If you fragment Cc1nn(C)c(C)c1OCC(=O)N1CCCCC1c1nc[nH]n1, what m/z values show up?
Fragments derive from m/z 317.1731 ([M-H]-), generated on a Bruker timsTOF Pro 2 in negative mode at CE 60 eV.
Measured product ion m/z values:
93.0201 = 100 "C3HN4-"
149.0848 = 77 "C7H9N4-"
151.0991 = 67 "C7H11N4-"
118.0409 = 49 "C6H4N3-"
120.0553 = 37 "C6H6N3-"
107.0488 = 22 "C7H7O-"
121.0539 = 21 "C5H5N4-"
110.0469 = 18
134.0714 = 12 "C7H8N3-"
141.1377 = 2
